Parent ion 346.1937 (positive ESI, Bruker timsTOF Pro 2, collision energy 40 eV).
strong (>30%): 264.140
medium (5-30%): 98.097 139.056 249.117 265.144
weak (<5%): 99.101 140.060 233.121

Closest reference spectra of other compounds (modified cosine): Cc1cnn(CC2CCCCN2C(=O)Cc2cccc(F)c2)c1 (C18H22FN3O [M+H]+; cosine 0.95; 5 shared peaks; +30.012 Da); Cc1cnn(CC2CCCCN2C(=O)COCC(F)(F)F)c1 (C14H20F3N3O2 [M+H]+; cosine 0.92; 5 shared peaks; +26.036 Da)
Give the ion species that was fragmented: [M+H]+
Which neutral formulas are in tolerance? C19H27N3OS (-3.1 ppm), C19H24FN3O2 (+3.4 ppm), C14H22F3N7 (-7.1 ppm), C10H28ClN7O4 (-7.8 ppm), C13H29F2N3O3S (-9.7 ppm); 38 CHNOPSFCl formulas within 10 ppm
Which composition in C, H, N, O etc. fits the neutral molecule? C19H24FN3O2
Structure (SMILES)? c1cc(CC(=O)N2CCCCC2Cn2cc(C)cn2)cc(F)c1OC
